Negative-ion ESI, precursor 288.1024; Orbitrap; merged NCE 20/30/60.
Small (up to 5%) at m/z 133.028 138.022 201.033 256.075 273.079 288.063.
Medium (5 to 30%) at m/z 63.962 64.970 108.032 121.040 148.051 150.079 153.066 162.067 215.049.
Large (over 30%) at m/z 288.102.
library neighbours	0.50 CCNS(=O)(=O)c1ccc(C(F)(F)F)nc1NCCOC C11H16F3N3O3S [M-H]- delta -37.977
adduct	[M-H]-
formula	C11H19N3O4S
fragments	215.049 C8H11N2O3S-; 150.079 C8H10N2O-; 121.040 C6H5N2O-; 64.970 HO2S-; 63.962 O2S-
groups	methoxy; sulfonamide; pyridine
smiles	c1(OC)cc(S(=O)(=O)NCC)c(NCCOC)cn1
